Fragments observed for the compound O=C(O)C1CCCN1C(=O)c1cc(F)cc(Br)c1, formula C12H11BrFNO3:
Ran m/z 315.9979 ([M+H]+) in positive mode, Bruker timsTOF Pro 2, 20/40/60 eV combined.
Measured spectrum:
x=94.0220 | ab=97 | id=C6H3F+; x=172.9405 | ab=482 | id=C6H3BrF+; x=200.9363 | ab=999 | id=C7H3BrFO+; x=269.9930 | ab=407 | id=C11H10BrFNO+; x=315.9982 | ab=52 | id=C12H12BrFNO3+
Ion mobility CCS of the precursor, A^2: 159.6
